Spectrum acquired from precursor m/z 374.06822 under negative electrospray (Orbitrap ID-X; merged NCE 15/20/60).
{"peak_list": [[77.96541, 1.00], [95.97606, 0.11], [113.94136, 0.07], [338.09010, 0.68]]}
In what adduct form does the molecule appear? [M+Cl]-
Formula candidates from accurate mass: C12H21NO8S (+0.1 ppm), C14H18N3O5P (+1.2 ppm), C13H14FN5O5 (+2.7 ppm), C11H22ClF3NO3P (+3.0 ppm), C10H19Cl2N7O2 (+3.2 ppm); 36 CHNOPSFCl formulas within 5 ppm
Top-ranked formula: C12H21NO8S
Give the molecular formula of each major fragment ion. 338.09010 C12H20NO8S-; 95.97606 H2NO3S-; 77.96541 NO2S-
Q: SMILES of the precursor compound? CC1(C)OC2COC3(COS(N)(=O)=O)OC(C)(C)OC3C2O1
State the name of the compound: topiramate
